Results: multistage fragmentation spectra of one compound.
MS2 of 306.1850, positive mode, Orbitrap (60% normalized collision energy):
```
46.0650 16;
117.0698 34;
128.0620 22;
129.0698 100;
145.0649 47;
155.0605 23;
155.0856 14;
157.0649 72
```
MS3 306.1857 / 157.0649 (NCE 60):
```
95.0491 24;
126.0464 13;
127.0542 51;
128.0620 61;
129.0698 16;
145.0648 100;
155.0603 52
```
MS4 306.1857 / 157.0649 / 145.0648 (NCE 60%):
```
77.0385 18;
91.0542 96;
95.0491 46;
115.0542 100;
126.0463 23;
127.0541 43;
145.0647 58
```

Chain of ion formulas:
C21H24NO+, minus C10H15N gives C11H9O+, minus C gives C10H9O+
Question: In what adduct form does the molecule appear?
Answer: [M+H]+
Question: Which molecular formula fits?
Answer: C21H23NO
Question: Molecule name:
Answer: Dapoxetine
Question: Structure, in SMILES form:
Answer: CN(C)C(CCOc1cccc2ccccc12)c1ccccc1
